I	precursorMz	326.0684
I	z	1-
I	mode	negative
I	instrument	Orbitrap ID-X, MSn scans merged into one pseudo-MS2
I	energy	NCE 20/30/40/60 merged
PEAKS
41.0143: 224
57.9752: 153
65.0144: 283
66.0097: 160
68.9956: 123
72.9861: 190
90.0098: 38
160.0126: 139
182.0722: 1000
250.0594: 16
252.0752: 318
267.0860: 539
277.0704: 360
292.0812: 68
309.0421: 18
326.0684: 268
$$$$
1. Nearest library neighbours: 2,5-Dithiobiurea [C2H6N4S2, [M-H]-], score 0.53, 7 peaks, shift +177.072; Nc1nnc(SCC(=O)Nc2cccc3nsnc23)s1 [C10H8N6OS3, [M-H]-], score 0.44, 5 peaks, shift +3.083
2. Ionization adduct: [M-H]-
3. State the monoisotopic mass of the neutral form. 327.0766
4. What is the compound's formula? C13H12F3N5S
5. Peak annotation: 267.0860 C12H10F3N4-; 252.0752 C12H9F3N3-; 182.0722 C11H8N3-
6. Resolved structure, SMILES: Cc1cccc(-c2cc(C(F)(F)F)nc(NNC(N)=S)n2)c1
